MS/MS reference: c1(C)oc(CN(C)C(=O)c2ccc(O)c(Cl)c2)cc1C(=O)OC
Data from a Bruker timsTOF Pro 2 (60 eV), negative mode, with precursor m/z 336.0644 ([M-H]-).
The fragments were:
strong (>30%): 125.9881 [C6H3ClO-]
medium (5-30%): 91.0185 [C6H3O-] 92.0137 97.9925 [C5H3Cl-] 108.0448 182.0010 [C8H5ClNO2-]
weak (<5%): 81.0340 [C5H5O-]
Collision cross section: 186.7
